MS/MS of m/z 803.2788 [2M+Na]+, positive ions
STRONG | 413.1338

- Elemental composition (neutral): C20H18N6O3
- Annotate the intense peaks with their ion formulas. 413.1338 C20H18N6NaO3+
- Instrument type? Bruker timsTOF Pro 2
- Collision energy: 20/40/60 eV combined
- Collision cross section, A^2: 267.9
